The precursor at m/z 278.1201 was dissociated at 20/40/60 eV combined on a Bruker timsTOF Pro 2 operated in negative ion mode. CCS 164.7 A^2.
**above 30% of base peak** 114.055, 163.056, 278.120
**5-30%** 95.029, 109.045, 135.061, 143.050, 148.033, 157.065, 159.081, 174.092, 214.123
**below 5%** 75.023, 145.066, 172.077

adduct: [M-H]-
neutral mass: 279.1271
formula: C15H18FNO3
precursor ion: C15H17FNO3-
fragments: 214.123 C14H16NO-; 163.056 C10H8FO-; 143.050 C10H7O-; 135.061 C9H8F-; 114.055 C5H8NO2-
groups: carboxylic acid, amide, benzene ring, aryl fluoride
smiles: C(C(=O)O)N(C(=O)C(C)Cc1ccccc1F)C1CC1
